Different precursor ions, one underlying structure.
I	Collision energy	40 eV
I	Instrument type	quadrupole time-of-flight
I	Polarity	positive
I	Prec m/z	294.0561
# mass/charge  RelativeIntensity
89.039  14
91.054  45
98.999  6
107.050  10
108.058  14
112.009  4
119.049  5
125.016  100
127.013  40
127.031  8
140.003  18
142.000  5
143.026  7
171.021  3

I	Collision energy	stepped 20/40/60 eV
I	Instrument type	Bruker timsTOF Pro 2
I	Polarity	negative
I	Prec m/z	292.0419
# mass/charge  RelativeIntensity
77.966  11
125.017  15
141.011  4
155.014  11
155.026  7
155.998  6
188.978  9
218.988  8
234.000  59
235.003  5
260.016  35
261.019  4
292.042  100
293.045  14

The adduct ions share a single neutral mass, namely 293.0488 from 294.0561 as [M+H]+; 293.0492 from 292.0419 as [M-H]-.
What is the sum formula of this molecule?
C11H16ClNO4S
Annotate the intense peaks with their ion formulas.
from the [M+H]+ precursor, 127.031 C7H8Cl+; 125.016 C7H6Cl+; 107.050 C7H7O+; 91.054 C7H7+; 89.039 C7H5+
Structure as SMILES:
COc1cc(C)c(Cl)cc1S(=O)(=O)NCC(C)O
